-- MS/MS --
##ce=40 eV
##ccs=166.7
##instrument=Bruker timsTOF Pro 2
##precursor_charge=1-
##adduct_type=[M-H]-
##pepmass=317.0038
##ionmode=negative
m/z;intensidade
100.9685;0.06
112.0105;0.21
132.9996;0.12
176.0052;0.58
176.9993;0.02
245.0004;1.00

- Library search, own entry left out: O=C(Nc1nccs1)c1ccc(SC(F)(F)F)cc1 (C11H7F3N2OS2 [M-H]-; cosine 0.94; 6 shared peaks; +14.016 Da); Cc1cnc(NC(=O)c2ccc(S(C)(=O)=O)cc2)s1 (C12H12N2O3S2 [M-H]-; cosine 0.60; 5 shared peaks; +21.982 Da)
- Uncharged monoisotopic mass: 318.0108
- Formula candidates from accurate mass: C12H9F3N2OS2 (+0.7 ppm), C10H11F4O3PS (+2.6 ppm), C14H4F2N2O5 (+7.1 ppm); 97 CHNOPSFCl formulas within 10 ppm
- Predicted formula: C12H9F3N2OS2
- Contained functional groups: amide; thioether; benzene ring; thiazole; trifluoromethyl
- Top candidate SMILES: Cc1cnc(NC(=O)c2ccc(SC(F)(F)F)cc2)s1
